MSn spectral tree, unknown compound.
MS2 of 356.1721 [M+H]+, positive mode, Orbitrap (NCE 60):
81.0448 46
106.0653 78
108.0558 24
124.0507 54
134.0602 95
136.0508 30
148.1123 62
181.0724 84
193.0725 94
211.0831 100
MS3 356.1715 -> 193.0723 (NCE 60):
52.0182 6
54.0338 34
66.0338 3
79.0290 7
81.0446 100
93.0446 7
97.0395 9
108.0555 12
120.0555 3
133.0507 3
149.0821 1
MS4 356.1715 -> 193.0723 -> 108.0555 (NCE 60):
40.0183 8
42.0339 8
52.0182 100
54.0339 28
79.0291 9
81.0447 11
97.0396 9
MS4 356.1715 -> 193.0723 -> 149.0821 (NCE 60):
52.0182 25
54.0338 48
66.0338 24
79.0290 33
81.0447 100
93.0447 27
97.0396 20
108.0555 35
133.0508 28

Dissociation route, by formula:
C18H22N5O3+ -(C10H13NO)-> C8H9N4O2+ -(CO2)-> C7H9N4+
Top-ranked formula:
C18H21N5O3
Annotation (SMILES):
CC(C)c1ccc(NC(=O)Cn2cnc3c2c(=O)n(C)c(=O)n3C)cc1
Which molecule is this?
7H-Purine-7-acetamide, 1,2,3,6-tetrahydro-1,3-dimethyl-N-[4-(1-methylethyl)phenyl]-2,6-dioxo-
